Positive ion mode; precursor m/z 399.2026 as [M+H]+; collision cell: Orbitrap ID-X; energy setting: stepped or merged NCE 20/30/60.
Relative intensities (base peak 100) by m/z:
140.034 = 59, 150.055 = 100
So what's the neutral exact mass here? 398.1954. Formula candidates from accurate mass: C21H26N4O4 (-0.2 ppm), C16H35ClN4OS2 (+3.1 ppm), C24H25F3N2 (-4.2 ppm), C20H31ClN2O4 (-4.8 ppm); 44 CHNOPSFCl formulas within 5 ppm. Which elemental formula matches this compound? C21H26N4O4. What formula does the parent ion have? C21H27N4O4+. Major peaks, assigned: 150.055 C8H8NO2+. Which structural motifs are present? amide, pyridine, piperazine. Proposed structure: c1ccc(C(=O)N2CCN(C(=O)c3cccnc3OCC)CC2C)c(OCC)n1.
